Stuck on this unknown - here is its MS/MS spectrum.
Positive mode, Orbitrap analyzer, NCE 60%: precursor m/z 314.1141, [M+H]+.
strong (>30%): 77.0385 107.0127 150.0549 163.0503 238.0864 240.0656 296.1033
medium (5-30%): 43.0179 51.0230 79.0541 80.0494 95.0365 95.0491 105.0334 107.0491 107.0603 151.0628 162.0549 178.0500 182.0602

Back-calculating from [M+H]+, 314.1141 - 1.0073 yields a neutral mass of 313.1068 Da.
There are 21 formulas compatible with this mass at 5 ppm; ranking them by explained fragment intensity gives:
C16H15N3O4 +1.8 ppm, 100%
C9H15N9O2S -0.4 ppm, 96%
C11H16ClN7O2 +4.5 ppm, 86%
C13H16FN3O5 -1.8 ppm, 82%
Chosen: C16H15N3O4. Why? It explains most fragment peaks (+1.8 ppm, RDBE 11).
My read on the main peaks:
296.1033 C16H14N3O3+, loss of water (H2O)
163.0503 C8H7N2O2+, loss of C8H9NO2
150.0549 C8H8NO2+, loss of C8H8N2O2
107.0603 C6H7N2+, loss of C10H9NO4
107.0127 C6H3O2+, loss of C10H13N3O2
79.0541 C6H7+, loss of C10H9N3O4
77.0385 C6H5+, loss of C10H11N3O4; phenyl
Verdict: O=C(Nc1ccc2c(c1)OCCO2)c1cc2c(nn1)CCOC2 (formula C16H15N3O4).
